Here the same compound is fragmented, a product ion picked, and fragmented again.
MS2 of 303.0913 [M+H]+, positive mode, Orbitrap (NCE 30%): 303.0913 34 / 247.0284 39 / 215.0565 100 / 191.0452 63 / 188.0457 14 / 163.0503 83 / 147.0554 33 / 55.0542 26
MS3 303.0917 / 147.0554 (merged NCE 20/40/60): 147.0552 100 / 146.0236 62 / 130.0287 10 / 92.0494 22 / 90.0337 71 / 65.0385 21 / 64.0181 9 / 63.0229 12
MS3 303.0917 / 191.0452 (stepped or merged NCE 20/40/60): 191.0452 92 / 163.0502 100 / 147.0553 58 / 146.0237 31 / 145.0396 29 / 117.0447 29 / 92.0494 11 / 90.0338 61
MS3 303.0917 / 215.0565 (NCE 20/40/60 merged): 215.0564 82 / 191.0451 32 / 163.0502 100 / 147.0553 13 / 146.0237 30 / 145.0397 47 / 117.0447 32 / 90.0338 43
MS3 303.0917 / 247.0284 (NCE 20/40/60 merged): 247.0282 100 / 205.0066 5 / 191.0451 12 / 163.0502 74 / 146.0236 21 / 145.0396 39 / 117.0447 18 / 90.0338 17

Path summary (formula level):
C14H15N4O2S+, minus C4H8S gives C10H7N4O2+
C14H15N4O2S+, minus C4H8 gives C10H7N4O2S+
{"formula": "C14H14N4O2S", "smiles": "CCCCSc1nc(=O)c2nc3ccccc3c(=O)n2[nH]1"}
